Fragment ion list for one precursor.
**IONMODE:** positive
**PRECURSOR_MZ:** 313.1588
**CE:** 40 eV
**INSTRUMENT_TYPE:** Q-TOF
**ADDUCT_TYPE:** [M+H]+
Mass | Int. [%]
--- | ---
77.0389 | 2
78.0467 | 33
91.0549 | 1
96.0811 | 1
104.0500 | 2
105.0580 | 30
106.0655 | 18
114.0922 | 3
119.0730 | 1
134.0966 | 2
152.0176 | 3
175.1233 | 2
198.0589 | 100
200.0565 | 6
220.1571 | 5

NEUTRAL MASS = 312.1508
PRECURSOR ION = C15H25N2O3S+
FRAGMENTS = 198.0589 C9H12NO2S+; 105.0580 C7H7N+; 78.0467 C6H6+
FORMULA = C15H24N2O3S
RDBE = 5
GROUPS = tertiary amine, aniline nitrogen, sulfonamide, benzene ring, morpholine
SMILES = CCS(=O)(=O)Nc1cccc(CN2CC(C)OC(C)C2)c1
NAME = N-{3-[(2,6-dimethylmorpholin-4-yl)methyl]phenyl}ethane-1-sulfonamide
